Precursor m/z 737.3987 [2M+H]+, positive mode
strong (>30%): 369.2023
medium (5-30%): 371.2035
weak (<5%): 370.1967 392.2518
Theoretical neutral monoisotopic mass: 368.1961
Which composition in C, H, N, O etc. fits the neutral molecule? C19H24N6O2
Peak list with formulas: 369.2023 C19H25N6O2+
MS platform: Bruker timsTOF Pro 2
Energy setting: 20 eV
CCS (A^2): 271.4
